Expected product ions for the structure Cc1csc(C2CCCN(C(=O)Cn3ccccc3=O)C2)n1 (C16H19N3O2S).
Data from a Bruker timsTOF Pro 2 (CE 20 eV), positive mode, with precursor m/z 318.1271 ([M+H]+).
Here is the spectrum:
318.1266, 7% C16H20N3O2S+ / 185.0924, 6% / 183.0954, 100% C9H15N2S+ / 136.0396, 84% C7H6NO2+ / 108.0444, 5% C6H6NO+
CCS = 163.6
